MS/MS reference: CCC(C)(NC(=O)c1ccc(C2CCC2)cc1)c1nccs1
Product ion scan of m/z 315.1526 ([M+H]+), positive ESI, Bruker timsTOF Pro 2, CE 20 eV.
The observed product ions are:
140.0537(100.0)
159.0810(17.9)
315.1541(9.1)
176.1081(8.6)
Ion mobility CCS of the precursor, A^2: 179.0
